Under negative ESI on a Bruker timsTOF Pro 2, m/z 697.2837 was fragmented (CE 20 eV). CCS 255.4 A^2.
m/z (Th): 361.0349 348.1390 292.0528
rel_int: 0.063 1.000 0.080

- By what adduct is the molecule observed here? [2M-H]-
- If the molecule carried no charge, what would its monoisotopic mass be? 349.1460
- Composition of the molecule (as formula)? C17H23N3O3S
- Annotated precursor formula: C34H45N6O6S2-
- Main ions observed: 348.1390 C17H22N3O3S-
- RDBE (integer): 8
